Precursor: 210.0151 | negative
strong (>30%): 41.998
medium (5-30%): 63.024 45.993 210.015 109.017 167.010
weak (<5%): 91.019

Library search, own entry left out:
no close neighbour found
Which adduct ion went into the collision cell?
[M-H]-
Mass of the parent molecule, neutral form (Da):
211.0229
Which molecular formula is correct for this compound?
C7H5N3O5
Main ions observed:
167.010 C6H3N2O4-; 45.993 NO2-; 41.998 CNO-
What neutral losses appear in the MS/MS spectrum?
CHNO (isocyanic acid) to 167.010
SMILES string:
NC(=O)c1cc([N+](=O)[O-])cc([N+](=O)[O-])c1
Q: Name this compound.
3,5-Dinitrobenzamide
MS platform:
Orbitrap ID-X, MSn scans merged into one pseudo-MS2
Energy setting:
stepped or merged NCE 15/20/40/60
